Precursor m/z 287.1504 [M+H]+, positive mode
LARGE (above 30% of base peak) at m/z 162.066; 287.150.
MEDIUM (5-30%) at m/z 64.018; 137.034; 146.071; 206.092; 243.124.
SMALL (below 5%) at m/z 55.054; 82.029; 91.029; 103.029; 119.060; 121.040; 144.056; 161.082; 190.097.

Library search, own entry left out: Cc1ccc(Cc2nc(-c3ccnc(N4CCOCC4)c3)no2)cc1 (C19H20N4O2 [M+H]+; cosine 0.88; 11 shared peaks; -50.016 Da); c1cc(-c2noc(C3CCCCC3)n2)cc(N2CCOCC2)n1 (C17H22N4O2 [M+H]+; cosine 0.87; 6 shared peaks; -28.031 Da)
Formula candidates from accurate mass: C15H18N4O2 (+0.5 ppm), C11H23FO7 (+1.2 ppm), C12H22ClF3N2 (+2.7 ppm), C12H19FN4O3 (-3.5 ppm), C10H19ClN8 (+3.5 ppm); 10 CHNOPSFCl formulas within 5 ppm
Top-ranked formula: C15H18N4O2
Structure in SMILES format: CC1(c2nc(-c3ccnc(N4CCOCC4)c3)no2)CC1
Instrument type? Orbitrap ID-X, MSn scans merged into one pseudo-MS2
Energy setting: merged NCE 20/40/45/60
